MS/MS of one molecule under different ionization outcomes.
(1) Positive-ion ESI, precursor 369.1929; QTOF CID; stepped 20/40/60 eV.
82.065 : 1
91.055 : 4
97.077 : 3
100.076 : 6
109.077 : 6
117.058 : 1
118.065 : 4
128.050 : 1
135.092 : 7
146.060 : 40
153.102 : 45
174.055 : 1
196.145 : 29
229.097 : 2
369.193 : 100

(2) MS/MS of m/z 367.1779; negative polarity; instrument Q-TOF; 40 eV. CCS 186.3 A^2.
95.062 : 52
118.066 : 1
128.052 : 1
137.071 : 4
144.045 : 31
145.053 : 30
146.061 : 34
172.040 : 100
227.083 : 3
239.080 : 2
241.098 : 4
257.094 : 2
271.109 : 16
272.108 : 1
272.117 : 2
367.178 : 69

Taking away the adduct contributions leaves 368.1856 from 369.1929 as [M+H]+; 368.1852 from 367.1779 as [M-H]-.
FORMULA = C20H24N4O3
FRAGMENTS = from the [M+H]+ precursor, 196.145 C10H18N3O+, 153.102 C8H13N2O+, 146.060 C9H8NO+, 135.092 C8H11N2+, 109.077 C6H9N2+
SMILES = Cc1cc(C)n(CC2CN(C(=O)Cc3ccc4c(c3)NC(=O)C4)CCO2)n1
NAME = 6-(2-{2-[(3,5-dimethyl-1H-pyrazol-1-yl)methyl]morpholin-4-yl}-2-oxoethyl)-2,3-dihydro-1H-indol-2-one
